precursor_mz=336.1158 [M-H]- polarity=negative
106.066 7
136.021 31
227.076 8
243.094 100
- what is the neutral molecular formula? C19H16FN3O2
- Top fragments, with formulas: 243.094 C14H12FN2O-, 227.076 C14H10FNO-, 136.021 C7H3FNO-
- What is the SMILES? O=C(Nc1ccc(F)cc1)c1ccc(CNC(=O)c2ccc[nH]2)cc1
- Which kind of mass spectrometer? Bruker timsTOF Pro 2
- Collision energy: 40 eV
- Collision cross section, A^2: 191.2
